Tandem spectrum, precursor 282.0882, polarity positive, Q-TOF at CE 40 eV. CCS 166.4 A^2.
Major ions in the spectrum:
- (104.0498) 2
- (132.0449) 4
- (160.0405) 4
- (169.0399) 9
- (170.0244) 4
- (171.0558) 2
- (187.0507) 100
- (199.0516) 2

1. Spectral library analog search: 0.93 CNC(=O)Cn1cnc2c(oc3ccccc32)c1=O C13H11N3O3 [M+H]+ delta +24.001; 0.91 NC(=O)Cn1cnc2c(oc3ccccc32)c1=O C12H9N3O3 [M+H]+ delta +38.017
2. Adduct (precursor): [M+H]+
3. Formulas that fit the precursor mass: C8H17ClN5O2P (+0.3 ppm), C9H16ClF4NO2 (+1.3 ppm), C15H11N3O3 (+3.1 ppm), C7H15F4N3O2S (-4.2 ppm), C15H14ClF2N (+9.4 ppm); 33 CHNOPSFCl formulas within 10 ppm
4. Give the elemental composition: C15H11N3O3
5. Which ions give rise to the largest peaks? 187.0507 C10H7N2O2+, 170.0244 C10H4NO2+, 169.0399 C10H5N2O+
6. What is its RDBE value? 12
7. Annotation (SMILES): C#CCNC(=O)Cn1cnc2c(oc3ccccc32)c1=O
